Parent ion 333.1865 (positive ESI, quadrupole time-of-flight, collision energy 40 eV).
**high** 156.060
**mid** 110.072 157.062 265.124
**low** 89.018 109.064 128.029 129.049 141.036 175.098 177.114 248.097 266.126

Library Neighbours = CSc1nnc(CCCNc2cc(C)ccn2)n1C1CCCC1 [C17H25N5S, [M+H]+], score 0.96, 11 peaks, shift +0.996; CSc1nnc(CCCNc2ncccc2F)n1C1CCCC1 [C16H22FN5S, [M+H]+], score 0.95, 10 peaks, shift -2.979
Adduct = [M+H]+
Candidate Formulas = C16H24N6S (+2.7 ppm), C8H23ClF2N10 (+8.6 ppm), C13H20N10O (-8.8 ppm); 32 CHNOPSFCl formulas within 10 ppm
Formula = C16H24N6S
Fragments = 265.124 C11H17N6S+, 156.060 C6H10N3S+, 110.072 C5H8N3+
Rdbe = 8
Groups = thioether, pyrimidine
Smiles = CSc1nnc(CCCNc2nccc(C)n2)n1C1CCCC1
